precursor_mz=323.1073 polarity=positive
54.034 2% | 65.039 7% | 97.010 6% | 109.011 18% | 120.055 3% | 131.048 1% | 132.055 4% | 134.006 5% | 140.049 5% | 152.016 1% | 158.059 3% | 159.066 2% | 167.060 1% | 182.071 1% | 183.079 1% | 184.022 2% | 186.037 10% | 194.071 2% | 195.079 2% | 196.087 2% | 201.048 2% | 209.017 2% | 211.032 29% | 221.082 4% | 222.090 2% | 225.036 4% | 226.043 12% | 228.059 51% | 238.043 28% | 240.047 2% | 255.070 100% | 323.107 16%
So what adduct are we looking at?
[M+H]+
Exact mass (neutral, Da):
322.1001
Formula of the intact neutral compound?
C16H14N6S
Give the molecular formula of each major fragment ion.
255.070 C13H11N4S+; 238.043 C13H8N3S+; 132.055 C7H6N3+; 109.011 C6H5S+; 97.010 C5H5S+
Translate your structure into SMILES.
c1cnc2ncnc(NCC(c3ccsc3)n3cccn3)c2c1
Instrument:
Orbitrap ID-X, MSn scans merged into one pseudo-MS2
CE:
merged NCE 20/30/40/60
